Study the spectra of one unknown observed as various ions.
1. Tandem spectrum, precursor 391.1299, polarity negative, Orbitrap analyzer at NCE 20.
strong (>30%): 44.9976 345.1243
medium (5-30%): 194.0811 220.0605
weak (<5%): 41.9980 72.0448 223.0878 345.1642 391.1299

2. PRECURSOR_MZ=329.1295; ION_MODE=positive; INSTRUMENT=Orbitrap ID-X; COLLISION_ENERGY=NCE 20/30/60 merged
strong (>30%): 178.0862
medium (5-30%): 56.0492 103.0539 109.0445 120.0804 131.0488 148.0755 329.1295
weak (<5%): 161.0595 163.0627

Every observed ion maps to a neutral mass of 346.1317 from 391.1299 as [M+HCOO]-; 346.1328 from 329.1295 as [M+H-H2O]+.
1. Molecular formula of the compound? C18H19FN2O4
2. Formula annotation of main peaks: from the [M+H-H2O]+ precursor, 178.0862 C10H12NO2+; 131.0488 C9H7O+; 120.0804 C8H10N+; 109.0445 C7H6F+; 103.0539 C8H7+
3. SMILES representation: CC(O)(CNC(=O)NCc1ccc(F)cc1)c1ccc2c(c1)OCO2
